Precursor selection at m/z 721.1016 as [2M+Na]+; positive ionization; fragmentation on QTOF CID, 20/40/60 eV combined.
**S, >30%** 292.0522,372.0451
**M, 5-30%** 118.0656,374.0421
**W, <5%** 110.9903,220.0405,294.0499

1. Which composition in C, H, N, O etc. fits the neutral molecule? C15H15N3O3S2
2. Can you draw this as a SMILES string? CS(=O)(=O)Cc1ccccc1NCc1noc(-c2cccs2)n1
